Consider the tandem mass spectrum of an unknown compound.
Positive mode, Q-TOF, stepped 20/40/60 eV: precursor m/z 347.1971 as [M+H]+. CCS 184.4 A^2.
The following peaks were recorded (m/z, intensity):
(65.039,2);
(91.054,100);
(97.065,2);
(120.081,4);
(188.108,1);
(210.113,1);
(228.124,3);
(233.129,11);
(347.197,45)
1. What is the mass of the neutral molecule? 346.1893
2. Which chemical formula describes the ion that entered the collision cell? C19H27N2O4+
3. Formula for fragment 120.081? C8H10N+
4. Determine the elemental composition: C19H26N2O4
5. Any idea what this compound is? 1-benzyl-N-[4-(hydroxymethyl)oxan-4-yl]-6-oxopiperidine-3-carboxamide
6. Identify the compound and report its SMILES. O=C(NC1(CO)CCOCC1)C1CCC(=O)N(Cc2ccccc2)C1
